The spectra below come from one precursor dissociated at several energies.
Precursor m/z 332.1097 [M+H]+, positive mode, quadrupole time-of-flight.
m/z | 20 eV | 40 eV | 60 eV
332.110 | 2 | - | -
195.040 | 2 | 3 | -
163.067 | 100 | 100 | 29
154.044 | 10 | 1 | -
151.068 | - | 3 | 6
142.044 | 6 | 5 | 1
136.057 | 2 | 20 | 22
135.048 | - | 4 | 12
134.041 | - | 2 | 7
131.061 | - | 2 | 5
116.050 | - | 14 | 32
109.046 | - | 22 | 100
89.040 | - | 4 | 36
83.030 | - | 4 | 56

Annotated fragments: 109.046 C7H6F+; 89.040 C7H5+
Which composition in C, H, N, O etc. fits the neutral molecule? C14H14FN7S
Structure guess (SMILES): c1cc(C)cc(-n2nnnc2CSc2nncn2C2CC2)c1F
Which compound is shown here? 5-{[(4-cyclopropyl-4H-1,2,4-triazol-3-yl)sulfanyl]methyl}-1-(2-fluoro-5-methylphenyl)-1H-1,2,3,4-tetrazole
